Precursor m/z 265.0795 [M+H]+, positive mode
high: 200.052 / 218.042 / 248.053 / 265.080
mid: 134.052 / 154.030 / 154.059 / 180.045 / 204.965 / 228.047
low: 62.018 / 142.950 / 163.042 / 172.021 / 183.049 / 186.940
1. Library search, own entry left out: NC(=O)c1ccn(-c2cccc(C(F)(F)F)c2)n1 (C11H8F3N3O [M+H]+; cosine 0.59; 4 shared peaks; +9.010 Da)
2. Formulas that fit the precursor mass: C10H11F3N2O3 (+0.2 ppm), C7H16Cl2F2N4 (+0.8 ppm), C8H13F5N2S (+1.0 ppm), C11H15F2O3P (-1.8 ppm), C15H14ClFO (+1.9 ppm); 15 CHNOPSFCl formulas within 5 ppm
3. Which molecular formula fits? C10H11F3N2O3
4. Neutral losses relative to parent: H3N (ammonia) to 248.053
5. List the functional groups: alcohol, primary amine, nitro, benzene ring, aryl fluoride
6. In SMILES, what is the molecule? CC(N)(c1cc([N+](=O)[O-])ccc1F)C(F)(F)CO
7. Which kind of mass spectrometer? Orbitrap ID-X
8. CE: NCE 20%
